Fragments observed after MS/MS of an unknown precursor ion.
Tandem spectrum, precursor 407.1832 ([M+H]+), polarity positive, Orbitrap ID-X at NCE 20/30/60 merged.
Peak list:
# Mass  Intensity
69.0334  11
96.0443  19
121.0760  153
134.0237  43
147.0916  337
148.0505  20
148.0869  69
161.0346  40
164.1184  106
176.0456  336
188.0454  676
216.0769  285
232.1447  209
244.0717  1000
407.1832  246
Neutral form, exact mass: 406.1753
Parent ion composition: C21H23N6O3+
Exercise: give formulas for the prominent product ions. 244.0717 C12H10N3O3+, 188.0454 C9H6N3O2+, 147.0916 C9H11N2+
Assignment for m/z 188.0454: C9H6N3O2+
From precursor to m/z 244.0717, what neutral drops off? C9H13N3
Which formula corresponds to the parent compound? C21H22N6O3
RDB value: 14
Can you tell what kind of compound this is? Diazinanes / Piperazines
Which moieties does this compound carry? amide; pyridine; piperazine; furan
2D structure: O=C(CCCn1ncn2c(cc3occc32)c1=O)N1CCN(c2ccccn2)CC1
Q: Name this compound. 7-{4-OXO-4-[4-(2-PYRIDYL)PIPERAZINO]BUTYL}FURO[2',3':4,5]PYRROLO[1,2-D][1,2,4]TRIAZIN-8(7H)-ONE
